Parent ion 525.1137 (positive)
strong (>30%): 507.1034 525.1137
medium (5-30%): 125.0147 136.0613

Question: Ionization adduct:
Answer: [M+H]+
Question: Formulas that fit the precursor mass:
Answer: C21H25ClN6O4S2 (-0.6 ppm), C18H29Cl2F2N2O7P (+1.3 ppm), C23H20ClF3N4O5 (-1.9 ppm), C28H26FO3PS2 (+3.7 ppm); 323 CHNOPSFCl formulas within 5 ppm
Question: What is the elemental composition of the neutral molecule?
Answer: C23H20ClF3N4O5
Question: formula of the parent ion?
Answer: C23H21ClF3N4O5+
Question: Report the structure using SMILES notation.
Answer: Cn1c(=O)n(CCCO)c(=O)c2c1nc(Oc1cccc(OC(F)(F)F)c1)n2Cc1ccc(Cl)cc1
Question: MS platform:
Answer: Orbitrap ID-X
Question: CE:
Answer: 20% (normalized)
